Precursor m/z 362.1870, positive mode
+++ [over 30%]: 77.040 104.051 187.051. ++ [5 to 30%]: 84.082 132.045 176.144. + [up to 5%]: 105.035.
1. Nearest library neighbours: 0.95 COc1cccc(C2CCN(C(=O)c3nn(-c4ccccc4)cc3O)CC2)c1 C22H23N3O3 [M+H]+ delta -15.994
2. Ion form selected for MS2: [M+H]+
3. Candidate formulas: C22H23N3O2 (+1.9 ppm), C14H24F5N3O2 (+2.4 ppm), C9H25F2N9O2S (-6.3 ppm); 59 CHNOPSFCl formulas within 10 ppm
4. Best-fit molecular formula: C22H23N3O2
5. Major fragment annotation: 187.051 C10H7N2O2+, 176.144 C12H18N+, 84.082 C5H10N+, 77.040 C6H5+
6. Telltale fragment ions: 84.082 = tetrahydropyridinium (piperidine type), 77.040 = phenyl
7. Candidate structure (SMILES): Cc1ccccc1C1CCN(C(=O)c2nn(-c3ccccc3)cc2O)CC1
8. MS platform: Bruker timsTOF Pro 2
9. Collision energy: 60 eV
10. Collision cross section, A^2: 195.7
